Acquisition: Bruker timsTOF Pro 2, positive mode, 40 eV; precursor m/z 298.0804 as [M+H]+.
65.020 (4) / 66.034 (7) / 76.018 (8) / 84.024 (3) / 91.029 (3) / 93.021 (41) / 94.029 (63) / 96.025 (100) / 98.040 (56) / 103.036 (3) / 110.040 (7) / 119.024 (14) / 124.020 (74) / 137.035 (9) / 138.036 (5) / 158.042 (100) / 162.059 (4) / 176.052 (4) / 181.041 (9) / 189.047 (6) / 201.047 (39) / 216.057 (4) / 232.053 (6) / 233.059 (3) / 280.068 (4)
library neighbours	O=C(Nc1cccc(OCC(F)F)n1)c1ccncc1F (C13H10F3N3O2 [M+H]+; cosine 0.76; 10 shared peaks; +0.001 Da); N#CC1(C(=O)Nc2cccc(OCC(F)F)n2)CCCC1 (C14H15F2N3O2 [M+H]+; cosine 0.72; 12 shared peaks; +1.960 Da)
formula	C13H10F3N3O2
fragments	201.047 C8H7F2N2O2+, 158.042 C7H6F2NO+, 124.020 C6H3FNO+, 119.024 C6H3N2O+, 98.040 C5H5FN+, 96.025 C5H3FN+, 94.029 C5H4NO+, 93.021 C5H3NO+
groups	amide; pyridine; aryl fluoride
name	N-[6-(2,2-difluoroethoxy)pyridin-2-yl]-5-fluoropyridine-3-carboxamide
smiles	O=C(Nc1cccc(OCC(F)F)n1)c1cncc(F)c1
